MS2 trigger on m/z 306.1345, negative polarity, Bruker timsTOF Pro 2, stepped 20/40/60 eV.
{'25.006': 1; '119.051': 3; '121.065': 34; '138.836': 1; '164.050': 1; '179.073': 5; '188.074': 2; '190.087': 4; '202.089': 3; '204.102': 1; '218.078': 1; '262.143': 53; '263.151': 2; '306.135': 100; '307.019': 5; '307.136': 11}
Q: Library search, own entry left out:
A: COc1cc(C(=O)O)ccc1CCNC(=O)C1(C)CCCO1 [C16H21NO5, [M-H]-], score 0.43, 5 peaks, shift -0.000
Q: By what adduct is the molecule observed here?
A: [M-H]-
Q: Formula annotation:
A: C16H21NO5
Q: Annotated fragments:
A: 262.143 C15H20NO3-; 190.087 C11H12NO2-; 121.065 C8H9O-
Q: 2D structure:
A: COc1c(C)cc(C(=O)N2CCOCC2CC(=O)O)cc1C
